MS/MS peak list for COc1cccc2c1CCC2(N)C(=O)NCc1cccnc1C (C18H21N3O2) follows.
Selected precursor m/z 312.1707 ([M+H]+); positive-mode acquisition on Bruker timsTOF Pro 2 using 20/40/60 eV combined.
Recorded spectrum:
S above 30% of base peak	106.066 [C7H8N+] 295.145 [C18H19N2O2+] 312.171 [C18H22N3O2+]
M 5-30%	115.055 [C9H7+] 121.077 [C7H9N2+] 145.066 [C10H9O+] 149.072 [C8H9N2O+] 173.061 [C11H9O2+]
W below 5%	77.039 [C6H5+] 78.034 [C5H4N+] 79.055 [C6H7+] 94.066 [C6H8N+] 147.081 [C10H11O+] 162.092 [C10H12NO+] 190.087 [C11H12NO2+] 234.093 250.124 [C17H16NO+] 261.103 [C17H13N2O+] 267.150 [C17H19N2O+] 277.135 [C18H17N2O+]
CCS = 176.2
